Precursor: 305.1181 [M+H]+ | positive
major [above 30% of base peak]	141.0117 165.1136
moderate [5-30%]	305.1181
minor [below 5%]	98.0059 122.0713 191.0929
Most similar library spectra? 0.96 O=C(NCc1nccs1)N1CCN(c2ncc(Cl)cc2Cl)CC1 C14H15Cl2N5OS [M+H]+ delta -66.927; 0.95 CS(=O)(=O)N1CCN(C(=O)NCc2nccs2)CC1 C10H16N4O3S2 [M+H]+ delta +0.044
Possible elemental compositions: C7H15F3N6O4 (+0.4 ppm), C13H16N6OS (+0.6 ppm), C14H18F2O5 (-4.6 ppm); 25 CHNOPSFCl formulas within 5 ppm
Proposed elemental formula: C13H16N6OS
Main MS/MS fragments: 165.1136 C8H13N4+; 141.0117 C5H5N2OS+
What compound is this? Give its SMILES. O=C(NCc1nccs1)N1CCN(c2ncccn2)CC1
Which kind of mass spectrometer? Orbitrap ID-X
Energy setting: 15% (normalized)
